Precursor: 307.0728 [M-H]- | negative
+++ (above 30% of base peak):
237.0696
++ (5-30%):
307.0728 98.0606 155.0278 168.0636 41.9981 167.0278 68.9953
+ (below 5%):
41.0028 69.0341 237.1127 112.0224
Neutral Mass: 308.0806
Formula: C12H15F3N2O2S
Fragments: 237.0696 C11H13N2O2S-; 167.0278 C7H7N2OS-; 155.0278 C6H7N2OS-; 98.0606 C5H8NO-; 68.9953 CF3-; 41.9981 CNO-; 41.0028 C2HO-
Smiles: Cc1cscc1NC(=O)N1CCC(O)(C(F)(F)F)CC1
Instrument: Orbitrap ID-X
Collision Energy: 20% (normalized)
